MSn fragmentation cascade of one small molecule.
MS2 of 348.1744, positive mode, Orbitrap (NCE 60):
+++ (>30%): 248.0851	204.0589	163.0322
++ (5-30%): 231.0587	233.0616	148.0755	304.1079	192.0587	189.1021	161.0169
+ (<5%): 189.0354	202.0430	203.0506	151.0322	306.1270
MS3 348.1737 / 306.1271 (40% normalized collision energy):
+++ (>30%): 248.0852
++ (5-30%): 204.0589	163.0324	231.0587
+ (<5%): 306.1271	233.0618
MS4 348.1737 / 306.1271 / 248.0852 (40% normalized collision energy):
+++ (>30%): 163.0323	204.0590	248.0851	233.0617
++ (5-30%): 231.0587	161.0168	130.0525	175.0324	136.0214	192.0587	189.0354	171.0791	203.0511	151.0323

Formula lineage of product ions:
C18H26N3O2S+, minus C3H6 gives C15H20N3O2S+, minus C3H6O gives C12H14N3OS+
- State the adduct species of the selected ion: [M+H]+
- Assigned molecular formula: C18H25N3O2S
- Structure, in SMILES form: CC(C)Sc1nc(N2CCOCC2)c2c(c1C#N)CC(C)(C)OC2
